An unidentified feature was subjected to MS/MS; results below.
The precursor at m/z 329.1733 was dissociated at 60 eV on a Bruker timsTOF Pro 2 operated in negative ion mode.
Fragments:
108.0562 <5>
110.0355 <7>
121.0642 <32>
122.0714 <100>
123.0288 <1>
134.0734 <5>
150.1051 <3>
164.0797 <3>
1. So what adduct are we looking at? [M-H]-
2. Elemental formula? C16H22N6O2
3. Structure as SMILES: Cc1n[nH]c(C2CCC(CNc3ccc(C(=O)N(C)C)cn3)O2)n1
4. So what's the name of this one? N,N-dimethyl-6-({[(2R,5S)-5-(3-methyl-1H-1,2,4-triazol-5-yl)oxolan-2-yl]methyl}amino)pyridine-3-carboxamide
